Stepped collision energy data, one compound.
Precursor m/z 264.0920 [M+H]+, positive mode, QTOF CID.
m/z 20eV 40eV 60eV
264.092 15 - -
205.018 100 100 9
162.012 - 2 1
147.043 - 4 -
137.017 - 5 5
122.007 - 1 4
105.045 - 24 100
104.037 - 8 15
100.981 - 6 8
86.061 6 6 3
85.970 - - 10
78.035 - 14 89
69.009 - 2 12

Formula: C11H13N5OS
Name: 3-ethyl-3-methyl-1-[5-(pyridin-2-yl)-1,3,4-thiadiazol-2-yl]urea
Smiles: CCN(C)C(=O)Nc1nnc(-c2ccccn2)s1
